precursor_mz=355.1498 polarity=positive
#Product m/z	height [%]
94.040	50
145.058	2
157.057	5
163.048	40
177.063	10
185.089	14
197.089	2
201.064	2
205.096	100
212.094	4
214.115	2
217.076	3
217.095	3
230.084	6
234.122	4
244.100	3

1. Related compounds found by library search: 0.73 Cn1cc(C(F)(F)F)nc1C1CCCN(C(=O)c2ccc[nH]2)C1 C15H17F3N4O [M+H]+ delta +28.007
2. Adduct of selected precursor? [M+H]+
3. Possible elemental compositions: C15H17F3N6O (+2.6 ppm), C15H25F3N2S2 (+3.9 ppm), C17H23F5S (-4.3 ppm), C10H23F4N4O3P (-5.3 ppm); 73 CHNOPSFCl formulas within 10 ppm
4. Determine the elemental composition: C15H17F3N6O
5. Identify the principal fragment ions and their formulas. 234.122 C10H15F3N3+, 217.095 C10H12F3N2+, 205.096 C9H12F3N2+, 185.089 C9H11F2N2+, 177.063 C7H8F3N2+, 163.048 C6H6F3N2+, 157.057 C7H7F2N2+, 94.040 C4H4N3+
6. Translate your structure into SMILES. Cn1cc(C(F)(F)F)nc1C1CCCN(C(=O)c2nccnc2N)C1
7. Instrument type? Bruker timsTOF Pro 2
8. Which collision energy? 60 eV
9. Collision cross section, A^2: 171.1
